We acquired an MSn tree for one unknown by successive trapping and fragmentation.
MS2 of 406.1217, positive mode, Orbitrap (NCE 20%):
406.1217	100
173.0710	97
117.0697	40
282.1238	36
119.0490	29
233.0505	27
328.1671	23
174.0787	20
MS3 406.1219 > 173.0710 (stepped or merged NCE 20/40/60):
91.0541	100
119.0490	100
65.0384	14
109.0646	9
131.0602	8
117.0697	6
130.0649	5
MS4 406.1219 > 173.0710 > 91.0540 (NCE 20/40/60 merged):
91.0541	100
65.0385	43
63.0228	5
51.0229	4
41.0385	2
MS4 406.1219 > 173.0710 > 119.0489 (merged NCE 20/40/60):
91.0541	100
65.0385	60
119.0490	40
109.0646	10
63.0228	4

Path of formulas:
C22H20N3O3S+ -(C12H11NO2S)-> C10H9N2O+ -(C3H2N2O)-> C7H7+
C22H20N3O3S+ -(C12H11NO2S)-> C10H9N2O+ -(C2H2N2)-> C8H7O+
1. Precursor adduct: [M+H]+
2. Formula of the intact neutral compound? C22H19N3O3S
3. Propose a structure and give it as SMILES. c1(OCc2nnc(-c3ccccc3C)o2)ccc(NC(=O)Cc2cccs2)cc1
4. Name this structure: N-(4-{[5-(2-METHYLPHENYL)-1,3,4-OXADIAZOL-2-YL]METHOXY}PHENYL)-2-(THIOPHEN-2-YL)ACETAMIDE
